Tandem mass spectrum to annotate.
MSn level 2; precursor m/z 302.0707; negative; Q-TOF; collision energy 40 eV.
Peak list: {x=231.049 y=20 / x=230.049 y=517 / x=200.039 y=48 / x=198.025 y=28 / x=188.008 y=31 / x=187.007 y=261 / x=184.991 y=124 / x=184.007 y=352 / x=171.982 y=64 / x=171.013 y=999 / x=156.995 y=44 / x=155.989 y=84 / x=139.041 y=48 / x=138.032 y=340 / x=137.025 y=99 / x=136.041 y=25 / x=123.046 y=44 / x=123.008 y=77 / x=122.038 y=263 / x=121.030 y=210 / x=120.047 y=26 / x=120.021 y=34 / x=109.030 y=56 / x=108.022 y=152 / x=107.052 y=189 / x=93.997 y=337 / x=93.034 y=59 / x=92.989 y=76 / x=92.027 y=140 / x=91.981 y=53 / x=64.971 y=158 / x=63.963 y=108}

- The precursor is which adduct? [M-H]-
- Enter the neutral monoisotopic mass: 303.0777
- Any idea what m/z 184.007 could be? C7H6NO3S-
- Loss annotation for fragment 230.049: C3H4O2
- Molecular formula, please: C12H17NO6S
- Enter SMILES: COc1cccc(S(=O)(=O)N(C)CCC(=O)O)c1OC
